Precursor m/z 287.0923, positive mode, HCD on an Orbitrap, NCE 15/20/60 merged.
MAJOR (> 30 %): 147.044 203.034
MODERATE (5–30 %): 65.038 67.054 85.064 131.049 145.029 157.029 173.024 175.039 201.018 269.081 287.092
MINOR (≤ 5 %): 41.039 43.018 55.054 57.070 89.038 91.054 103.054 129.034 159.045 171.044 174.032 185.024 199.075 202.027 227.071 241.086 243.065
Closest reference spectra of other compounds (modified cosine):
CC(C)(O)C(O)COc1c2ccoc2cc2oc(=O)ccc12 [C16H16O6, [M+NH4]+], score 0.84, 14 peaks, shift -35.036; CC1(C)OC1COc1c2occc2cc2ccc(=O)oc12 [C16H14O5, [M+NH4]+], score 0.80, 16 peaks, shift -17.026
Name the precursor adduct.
[M+H-H2O]+
Monoisotopic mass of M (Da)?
304.0947
Composition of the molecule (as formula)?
C16H16O6
Compound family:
Coumarins and derivatives / Furanocoumarins
What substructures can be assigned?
alcohol; benzene ring; furan
Common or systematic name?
Heraclenol
Output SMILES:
CC(C)(O)C(O)COc1c2occc2cc2ccc(=O)oc12
Which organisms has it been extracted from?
Skimmia laureola, Rhadinothamnus rudis, among others
